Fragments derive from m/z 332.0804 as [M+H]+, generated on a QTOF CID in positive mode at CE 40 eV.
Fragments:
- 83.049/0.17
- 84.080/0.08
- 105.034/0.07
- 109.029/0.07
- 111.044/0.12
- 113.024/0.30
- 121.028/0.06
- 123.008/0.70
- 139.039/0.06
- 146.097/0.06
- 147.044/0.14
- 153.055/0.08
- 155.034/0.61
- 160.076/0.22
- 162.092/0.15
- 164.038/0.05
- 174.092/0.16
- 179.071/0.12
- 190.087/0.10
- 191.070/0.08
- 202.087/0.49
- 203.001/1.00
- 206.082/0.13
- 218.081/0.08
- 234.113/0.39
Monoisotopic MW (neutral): 331.0726
Neutral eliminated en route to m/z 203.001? C6H11NO2
Any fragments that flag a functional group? 84.080 = tetrahydropyridinium (piperidine type)
What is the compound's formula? C13H17NO7S
Double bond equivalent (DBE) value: 6
Structure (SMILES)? COC(=O)c1cc(S(=O)(=O)N2CCCC(C(=O)O)C2)oc1C
